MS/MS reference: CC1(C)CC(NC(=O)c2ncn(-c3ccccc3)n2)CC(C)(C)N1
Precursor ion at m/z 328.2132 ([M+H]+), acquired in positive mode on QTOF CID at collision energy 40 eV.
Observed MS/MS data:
Dominant (> 30 %): 172.051 [C9H6N3O+]
Intermediate (5–30 %): 237.114 [C14H13N4+] 255.125 [C14H15N4O+] 189.078 [C9H9N4O+] 123.118 [C9H15+] 238.106 190.066 81.071 [C6H9+] 171.067 [C9H7N4+]
